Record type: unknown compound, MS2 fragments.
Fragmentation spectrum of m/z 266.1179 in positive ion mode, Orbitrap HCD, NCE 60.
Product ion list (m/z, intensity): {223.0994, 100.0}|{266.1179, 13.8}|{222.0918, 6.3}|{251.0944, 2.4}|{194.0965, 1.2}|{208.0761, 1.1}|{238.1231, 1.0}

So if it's [M+H]+, the molecule itself is 266.1179 - 1.0073 = 265.1106 Da.
Filtering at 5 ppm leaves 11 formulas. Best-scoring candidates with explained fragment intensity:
C9H17ClFN5O +0.2 ppm, 99%
C8H17FN5O2P +0.9 ppm, 100%
C17H15NO2 +1.3 ppm, 100%
C7H13F2N7O2 +2.8 ppm, 93%
C12H16ClN5 +4.5 ppm, 96%
Tied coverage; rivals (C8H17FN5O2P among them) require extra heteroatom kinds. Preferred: C17H15NO2, +1.3 ppm, RDBE 11.
Fragments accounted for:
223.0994 C15H13NO+, loss of C2H3O
222.0918 C15H12NO+, loss of C2H4O
Answer: C17H15NO2, COc1ccc2c(-c3ccc(O)c(C)c3)ccnc2c1
Classification: Organoheterocyclic compounds > Quinolines and derivatives > Phenylquinolines
